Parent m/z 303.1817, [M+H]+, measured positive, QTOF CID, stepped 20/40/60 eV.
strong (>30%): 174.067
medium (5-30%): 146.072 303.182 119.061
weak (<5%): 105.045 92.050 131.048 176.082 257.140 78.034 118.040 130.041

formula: C16H22N4O2
smiles: CCOC1CCN(C(=O)c2cnc3c(c2)c(C)nn3C)CC1
